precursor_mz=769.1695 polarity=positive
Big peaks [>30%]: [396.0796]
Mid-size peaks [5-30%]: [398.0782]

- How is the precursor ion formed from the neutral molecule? [2M+Na]+
- What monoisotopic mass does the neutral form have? 373.0896
- Neutral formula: C18H16FN3O3S
- Formula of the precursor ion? C36H32F2N6NaO6S2+
- IHD? 12
- MS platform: Bruker timsTOF Pro 2
- Which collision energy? 20 eV
- Collision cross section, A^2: 280.9
